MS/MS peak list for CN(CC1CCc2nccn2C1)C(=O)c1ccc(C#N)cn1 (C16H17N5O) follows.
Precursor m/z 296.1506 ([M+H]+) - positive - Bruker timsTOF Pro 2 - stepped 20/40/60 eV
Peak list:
MAJOR (above 30% of base peak): 103.030 [C6H3N2+], 296.151 [C16H18N5O+]. MODERATE (5-30%): 81.045 [C4H5N2+], 119.061 [C7H7N2+], 120.069 [C7H8N2+], 121.077 [C7H9N2+], 131.025 [C7H3N2O+], 133.077 [C8H9N2+], 135.092 [C8H11N2+]. MINOR (below 5%): 76.018 [C5H2N+], 82.052 [C4H6N2+], 95.061 [C5H7N2+], 106.053 [C6H6N2+], 107.061 [C6H7N2+], 174.066 [C9H8N3O+].
